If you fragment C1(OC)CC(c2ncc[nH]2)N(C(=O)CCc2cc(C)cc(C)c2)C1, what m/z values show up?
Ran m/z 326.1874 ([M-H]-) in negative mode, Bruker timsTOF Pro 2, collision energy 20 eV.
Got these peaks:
105.0468:5[C6H5N2-] 107.0617:8[C6H7N2-] 117.0456:3[C7H5N2-] 134.0729:34[C7H8N3-] 166.0978:27[C8H12N3O-] 166.1025:7 176.1082:24[C11H14NO-] 294.1621:100[C18H20N3O-] 326.1874:45[C19H24N3O2-]
